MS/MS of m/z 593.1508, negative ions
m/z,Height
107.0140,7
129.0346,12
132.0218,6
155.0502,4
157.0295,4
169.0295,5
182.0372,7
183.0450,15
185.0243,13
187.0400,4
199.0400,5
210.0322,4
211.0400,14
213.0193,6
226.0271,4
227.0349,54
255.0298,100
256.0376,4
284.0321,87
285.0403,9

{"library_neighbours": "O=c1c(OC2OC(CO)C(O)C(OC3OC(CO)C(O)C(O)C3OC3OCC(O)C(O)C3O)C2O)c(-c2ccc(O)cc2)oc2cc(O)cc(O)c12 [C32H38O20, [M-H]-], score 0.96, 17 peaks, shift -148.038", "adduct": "[M-H]-", "candidate_formulas": "C38H24F2N2OS (+0.6 ppm), C27H30O15 (-0.7 ppm), C22H32Cl2N6O9 (-4.6 ppm); 455 CHNOPSFCl formulas within 5 ppm", "formula": "C27H30O15", "class": "Phenylpropanoids and polyketides > Flavonoids > Flavonoid glycosides", "np_class": "Shikimates and Phenylpropanoids; Flavonoids; Flavonols", "groups": "phenol; alcohol; glycoside; benzene ring", "smiles": "OC1C(OC2C(Oc3c(-c4ccc(O)cc4)oc4cc(O)cc(O)c4c3=O)OC(CO)C(O)C2O)OC(C)C(O)C1O", "name": "Kaempferol-3-glucorhamnoside", "instrument": "Orbitrap ID-X, MSn scans merged into one pseudo-MS2", "collision_energy": "merged NCE 20/40/45/60"}
